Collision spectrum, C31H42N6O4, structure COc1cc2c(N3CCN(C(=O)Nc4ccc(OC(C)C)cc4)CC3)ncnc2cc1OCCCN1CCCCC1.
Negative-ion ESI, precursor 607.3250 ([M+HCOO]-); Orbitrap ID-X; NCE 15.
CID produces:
mass/charge,relative abundance
384.2391,19.0
561.3178,100.0
